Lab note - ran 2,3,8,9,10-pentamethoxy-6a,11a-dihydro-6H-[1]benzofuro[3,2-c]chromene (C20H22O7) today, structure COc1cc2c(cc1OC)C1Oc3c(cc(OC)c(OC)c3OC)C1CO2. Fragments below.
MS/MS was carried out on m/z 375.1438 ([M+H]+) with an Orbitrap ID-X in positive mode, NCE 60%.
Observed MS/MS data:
79.0541 (241) [C6H7+] 109.0646 (238) [C7H9O+] 111.0440 (419) [C6H7O2+] 136.0518 (761) [C8H8O2+] 139.0390 (239) [C7H7O3+] 139.0753 (333) [C8H11O2+] 154.0623 (999) [C8H10O3+] 167.0341 (239) [C8H7O4+] 167.0703 (374) [C9H11O3+] 169.0861 (244) [C9H13O3+] 182.0576 (393) [C9H10O4+] 197.0809 (319) [C10H13O4+]
